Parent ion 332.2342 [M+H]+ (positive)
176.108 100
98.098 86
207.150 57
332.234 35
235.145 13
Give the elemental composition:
C19H29N3O2
What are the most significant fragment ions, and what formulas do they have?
235.145 C13H19N2O2+, 207.150 C12H19N2O+, 176.108 C11H14NO+, 98.098 C6H12N+
Which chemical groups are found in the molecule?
amide; secondary amine; aniline nitrogen; benzene ring; piperidine; morpholine
Q: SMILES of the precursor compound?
CN(Cc1ccccc1N1CCOCC1)C(=O)C1(C)CCCCN1
Proposed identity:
N,2-dimethyl-N-{[2-(morpholin-4-yl)phenyl]methyl}piperidine-2-carboxamide
MS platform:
Bruker timsTOF Pro 2
Which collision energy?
20 eV
CCS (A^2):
176.7
